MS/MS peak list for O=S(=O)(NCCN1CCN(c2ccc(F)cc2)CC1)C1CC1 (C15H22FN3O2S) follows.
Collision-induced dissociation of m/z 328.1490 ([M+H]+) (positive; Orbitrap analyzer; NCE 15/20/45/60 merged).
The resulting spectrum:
41.0386	3	C3H5+
44.0494	2	C2H6N+
56.0494	5	C3H6N+
70.0650	5	C4H8N+
84.0806	20	C5H10N+
122.0399	12	C7H5FN+
138.0713	7	C8H9FN+
148.0425	5	C5H10NO2S+
150.0712	11	C9H9FN+
178.0901	7
193.1135	4	C11H14FN2+
328.1486	100	C15H23FN3O2S+
